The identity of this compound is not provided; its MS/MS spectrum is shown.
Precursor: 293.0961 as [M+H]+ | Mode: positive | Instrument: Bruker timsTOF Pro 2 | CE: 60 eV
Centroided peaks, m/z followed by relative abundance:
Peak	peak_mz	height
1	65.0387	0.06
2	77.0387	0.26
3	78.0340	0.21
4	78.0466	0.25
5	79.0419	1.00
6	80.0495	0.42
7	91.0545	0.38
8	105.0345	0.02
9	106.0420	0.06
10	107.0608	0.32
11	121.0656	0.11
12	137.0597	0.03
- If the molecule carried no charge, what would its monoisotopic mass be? 292.0882
- Precursor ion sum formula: C14H17N2O3S+
- Proposed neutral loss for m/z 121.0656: C6H8N2O2S
- Based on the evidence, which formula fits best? C14H16N2O3S
- What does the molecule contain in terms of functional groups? methoxy, sulfonamide, benzene ring, pyridine
- Identify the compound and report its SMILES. c1(N(C)S(=O)(=O)c2ccc(OC)cc2C)ccccn1
- Which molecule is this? 4-methoxy-N,2-dimethyl-N-(pyridin-2-yl)benzene-1-sulfonamide
